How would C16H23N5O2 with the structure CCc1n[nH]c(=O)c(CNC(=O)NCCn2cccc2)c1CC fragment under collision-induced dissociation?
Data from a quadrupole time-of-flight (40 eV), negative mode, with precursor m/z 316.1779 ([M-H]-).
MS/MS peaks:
180.114 | 100; 164.095 | 4; 163.088 | 2; 151.088 | 23; 151.074 | 5
Collision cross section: 192.5
